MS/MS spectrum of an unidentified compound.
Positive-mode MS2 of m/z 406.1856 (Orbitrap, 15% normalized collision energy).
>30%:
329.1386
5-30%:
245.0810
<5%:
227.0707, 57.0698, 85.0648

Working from [M+NH4]+: M = 406.1856 - 18.0338 = 388.1518 Da.
Q: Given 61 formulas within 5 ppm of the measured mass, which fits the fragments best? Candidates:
C13H28N2O9S +0.6 ppm, 100%
C21H24O7 -1.1 ppm, 100%
C11H26Cl2N8O3 +3.3 ppm, 100%
Coverage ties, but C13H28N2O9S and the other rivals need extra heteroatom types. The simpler C21H24O7 is right (-1.1 ppm; RDBE 10).
The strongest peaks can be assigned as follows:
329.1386 C19H21O5+, loss of C2H7NO2
245.0810 C14H13O4+, loss of C7H15NO3
227.0707 C14H11O3+, loss of C7H17NO4
Which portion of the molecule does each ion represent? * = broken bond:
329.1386 *C1c2c(ccc3ccc(=O)oc23)OC(C)(C)C1OC(=O)C(C)CC
227.0707 *C1c2c(ccc3ccc(=O)oc23)OC(C)(C)C1*
Identified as Visnadine (C21H24O7); SMILES: CCC(C)C(=O)OC1C(OC(C)=O)c2c(ccc3ccc(=O)oc23)OC1(C)C
Chemotaxonomic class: Pyranocoumarins
